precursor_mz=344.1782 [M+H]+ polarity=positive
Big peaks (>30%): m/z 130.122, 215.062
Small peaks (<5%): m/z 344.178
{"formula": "C21H26ClNO", "fragments": "215.062 C14H12Cl+; 130.122 C7H16NO+", "smiles": "c1ccc(C(C)(OCCC2CCCN2C)c2ccc(Cl)cc2)cc1", "name": "clemastine", "instrument": "Orbitrap ID-X", "collision_energy": "NCE 15"}
